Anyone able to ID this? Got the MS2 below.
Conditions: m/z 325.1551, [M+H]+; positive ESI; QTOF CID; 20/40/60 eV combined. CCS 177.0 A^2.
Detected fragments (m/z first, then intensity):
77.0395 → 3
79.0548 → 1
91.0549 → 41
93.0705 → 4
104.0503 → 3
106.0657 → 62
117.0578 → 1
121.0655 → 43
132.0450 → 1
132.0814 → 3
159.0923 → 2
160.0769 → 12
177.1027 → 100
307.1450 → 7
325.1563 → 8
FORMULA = C19H20N2O3
SMILES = COc1ccccc1CC(=O)NC1CCN(c2ccccc2)C1=O
NAME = 2-(2-methoxyphenyl)-N-(2-oxo-1-phenylpyrrolidin-3-yl)acetamide
